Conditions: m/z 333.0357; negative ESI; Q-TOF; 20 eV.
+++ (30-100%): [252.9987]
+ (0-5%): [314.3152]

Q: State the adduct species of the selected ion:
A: [M-H]-
Q: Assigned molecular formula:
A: C14H15BrN4O
Q: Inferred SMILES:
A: c1(CN(C(=O)CC2CC2)c2cncc(Br)c2)ncc[nH]1
